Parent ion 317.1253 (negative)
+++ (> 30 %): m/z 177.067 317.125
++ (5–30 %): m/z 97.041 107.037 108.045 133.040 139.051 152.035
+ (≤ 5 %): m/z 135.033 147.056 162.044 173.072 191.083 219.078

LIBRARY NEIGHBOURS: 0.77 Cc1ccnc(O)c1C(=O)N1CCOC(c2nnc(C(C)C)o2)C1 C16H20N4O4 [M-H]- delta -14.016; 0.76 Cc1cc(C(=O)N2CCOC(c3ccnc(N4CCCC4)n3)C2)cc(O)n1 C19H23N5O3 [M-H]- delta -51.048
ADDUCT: [M-H]-
CANDIDATE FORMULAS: C15H18N4O4 (-0.7 ppm), C9H19N8O3P (+2.5 ppm), C15H23FO4S (+7.8 ppm); 43 CHNOPSFCl formulas within 10 ppm
FORMULA: C15H18N4O4
FRAGMENTS: 177.067 C9H9N2O2-, 108.045 C6H6NO-, 97.041 C4H5N2O-
GROUPS: amide; pyridine; morpholine
SMILES: c1(C)cncc(C(=O)N2CCOC(c3nnc(CC)o3)C2)c1O
INSTRUMENT: Bruker timsTOF Pro 2
COLLISION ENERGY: stepped 20/40/60 eV
CCS: 174.4
